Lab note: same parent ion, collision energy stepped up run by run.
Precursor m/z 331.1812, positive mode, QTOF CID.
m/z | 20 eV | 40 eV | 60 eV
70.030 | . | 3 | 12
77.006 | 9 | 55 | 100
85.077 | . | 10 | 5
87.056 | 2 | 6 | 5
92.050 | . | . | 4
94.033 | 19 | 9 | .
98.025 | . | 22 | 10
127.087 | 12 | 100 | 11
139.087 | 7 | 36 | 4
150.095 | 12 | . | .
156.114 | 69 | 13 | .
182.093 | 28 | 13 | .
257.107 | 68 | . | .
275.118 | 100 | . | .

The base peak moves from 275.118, C10H19N4O3S+, at the lowest energy to 77.006, C2H5OS+, at the highest.
1. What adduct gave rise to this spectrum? [M+H]+
2. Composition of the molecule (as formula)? C14H26N4O3S
3. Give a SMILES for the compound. CC(C)c1noc(CCNC(=O)NCCS(=O)C(C)(C)C)n1
